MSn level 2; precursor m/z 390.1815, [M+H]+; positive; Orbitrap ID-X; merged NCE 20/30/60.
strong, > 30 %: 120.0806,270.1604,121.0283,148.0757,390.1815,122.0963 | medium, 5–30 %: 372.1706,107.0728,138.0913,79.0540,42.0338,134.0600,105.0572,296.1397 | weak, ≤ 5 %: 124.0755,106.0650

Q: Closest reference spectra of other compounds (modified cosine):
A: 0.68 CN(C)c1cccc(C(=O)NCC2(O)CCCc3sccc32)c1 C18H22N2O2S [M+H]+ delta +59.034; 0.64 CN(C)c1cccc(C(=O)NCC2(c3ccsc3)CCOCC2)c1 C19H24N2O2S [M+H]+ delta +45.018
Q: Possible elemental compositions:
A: C15H25ClFN7O2 (0.0 ppm), C23H23N3O3 (+0.7 ppm), C13H29FN3O7P (+3.9 ppm), C15H27F4N3O2S (-4.6 ppm); 44 CHNOPSFCl formulas within 5 ppm
Q: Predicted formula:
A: C23H23N3O3
Q: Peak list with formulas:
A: 372.1706 C23H22N3O2+, 270.1604 C16H20N3O+, 148.0757 C9H10NO+, 122.0963 C8H12N+, 121.0283 C7H5O2+, 120.0806 C8H10N+, 107.0728 C7H9N+, 79.0540 C6H7+
Q: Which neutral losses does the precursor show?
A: H2O (water) to 372.1706
Q: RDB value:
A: 14
Q: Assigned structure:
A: Cc1ccc(NC(=O)c2cccc(N(C)C)c2)cc1NC(=O)c1ccc(O)cc1
